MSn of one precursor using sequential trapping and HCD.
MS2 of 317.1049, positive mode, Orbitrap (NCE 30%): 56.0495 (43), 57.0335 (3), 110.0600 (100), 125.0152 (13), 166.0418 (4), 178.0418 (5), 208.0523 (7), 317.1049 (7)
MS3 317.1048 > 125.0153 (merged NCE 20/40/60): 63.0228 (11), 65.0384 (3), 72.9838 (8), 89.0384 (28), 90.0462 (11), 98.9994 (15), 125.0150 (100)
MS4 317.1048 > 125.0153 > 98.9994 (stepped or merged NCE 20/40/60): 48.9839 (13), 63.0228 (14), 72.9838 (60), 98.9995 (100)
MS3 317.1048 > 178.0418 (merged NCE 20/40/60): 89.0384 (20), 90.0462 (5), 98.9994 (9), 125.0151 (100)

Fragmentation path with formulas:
C17H18ClN2O2+ -(C10H12N2O2)-> C7H6Cl+ -(C2H2)-> C5H4Cl+
C17H18ClN2O2+ -(C7H9NO2)-> C10H9ClN+
Which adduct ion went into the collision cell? [M+H]+. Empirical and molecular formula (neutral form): C17H17ClN2O2. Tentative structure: Cc1cc(OC2CN(C(=O)Cc3ccc(Cl)cc3)C2)ccn1.
